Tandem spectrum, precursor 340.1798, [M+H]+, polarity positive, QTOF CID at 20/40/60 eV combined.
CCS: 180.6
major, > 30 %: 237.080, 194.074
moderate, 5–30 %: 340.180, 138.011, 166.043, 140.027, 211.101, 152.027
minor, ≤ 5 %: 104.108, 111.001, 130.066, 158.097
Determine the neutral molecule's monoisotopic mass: 339.1714
Ion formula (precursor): C17H27ClN3O2+
Give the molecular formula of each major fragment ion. 237.080 C12H14ClN2O+, 211.101 C11H16ClN2+, 194.074 C11H13ClN+, 166.043 C9H9ClN+, 152.027 C8H7ClN+, 140.027 C7H7ClN+, 138.011 C7H5ClN+, 104.108 C5H14NO+
Can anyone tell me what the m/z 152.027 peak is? C8H7ClN+
If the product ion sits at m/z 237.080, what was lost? C5H13NO
Which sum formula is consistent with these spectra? C17H26ClN3O2
IHD? 6
Which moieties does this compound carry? alcohol, aniline nitrogen, urea, benzene ring, piperidine, aryl chloride
Top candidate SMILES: C1CCC(NC(=O)NC(C)C(C)CO)CN1c1ccccc1Cl
